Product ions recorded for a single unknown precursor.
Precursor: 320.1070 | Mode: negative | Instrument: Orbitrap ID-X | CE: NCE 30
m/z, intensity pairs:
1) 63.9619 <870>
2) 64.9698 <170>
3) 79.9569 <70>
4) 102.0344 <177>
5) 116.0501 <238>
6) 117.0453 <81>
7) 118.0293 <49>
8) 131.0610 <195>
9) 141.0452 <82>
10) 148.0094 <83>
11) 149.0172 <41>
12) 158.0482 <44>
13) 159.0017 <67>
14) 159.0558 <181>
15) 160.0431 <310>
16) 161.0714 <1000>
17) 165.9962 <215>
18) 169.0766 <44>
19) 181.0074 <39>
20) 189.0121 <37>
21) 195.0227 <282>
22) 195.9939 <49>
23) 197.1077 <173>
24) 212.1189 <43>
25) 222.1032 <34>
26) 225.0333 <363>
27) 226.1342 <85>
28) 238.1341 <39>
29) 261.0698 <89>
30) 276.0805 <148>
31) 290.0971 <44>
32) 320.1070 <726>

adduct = [M-H]-
formula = C15H19N3O3S
groups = alcohol, aniline nitrogen, nitrile, sulfonamide, benzene ring, piperidine
smiles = N#Cc1ccc(S(=O)(=O)N2CCCC3CC32)c(NCCO)c1
